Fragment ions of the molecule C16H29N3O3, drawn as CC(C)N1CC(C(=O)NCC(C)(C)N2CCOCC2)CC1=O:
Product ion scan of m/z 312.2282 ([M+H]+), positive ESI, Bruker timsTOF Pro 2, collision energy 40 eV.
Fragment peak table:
strong (>30%): 72.0821 88.0769 100.0403 154.0870 183.1136
medium (5-30%): 84.0456 126.0919 225.1601
